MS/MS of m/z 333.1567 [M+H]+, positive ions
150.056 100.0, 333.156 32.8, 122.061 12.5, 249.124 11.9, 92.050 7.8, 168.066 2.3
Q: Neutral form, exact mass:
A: 332.1485
Q: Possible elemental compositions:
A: C9H26ClN6O3P (+0.5 ppm), C19H19F3N2 (-1.8 ppm), C16H20N4O4 (+2.9 ppm), C13H24ClF3N2O2 (+4.8 ppm); 47 CHNOPSFCl formulas within 10 ppm
Q: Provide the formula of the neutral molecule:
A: C16H20N4O4
Q: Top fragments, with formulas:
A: 249.124 C13H17N2O3+, 150.056 C8H8NO2+, 122.061 C7H8NO+, 92.050 C6H6N+
Q: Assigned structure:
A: COc1cc(C)cnc1C(=O)N1CC(OC)CC1c1nc(C)no1
Q: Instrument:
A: Bruker timsTOF Pro 2
Q: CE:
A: 20 eV
Q: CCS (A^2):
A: 173.5
